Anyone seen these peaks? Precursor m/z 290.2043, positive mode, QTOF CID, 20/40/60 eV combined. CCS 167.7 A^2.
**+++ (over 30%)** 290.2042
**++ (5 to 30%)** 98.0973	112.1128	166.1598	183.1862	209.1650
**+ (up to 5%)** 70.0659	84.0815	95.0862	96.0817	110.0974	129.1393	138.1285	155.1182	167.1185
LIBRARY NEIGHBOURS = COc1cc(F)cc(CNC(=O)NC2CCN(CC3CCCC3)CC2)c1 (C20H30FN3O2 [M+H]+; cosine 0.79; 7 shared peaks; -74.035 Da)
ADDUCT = [M+H]+
FORMULA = C14H25F2N3O
FRAGMENTS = 209.1650 C12H21N2O+, 183.1862 C11H23N2+, 166.1598 C11H20N+, 155.1182 C8H15N2O+, 112.1128 C7H14N+, 98.0973 C6H12N+
SMILES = CC(NC(=O)NCC(F)F)C1CCCN(C2CCC2)C1
NAME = 1-[1-(1-cyclobutylpiperidin-3-yl)ethyl]-3-(2,2-difluoroethyl)urea
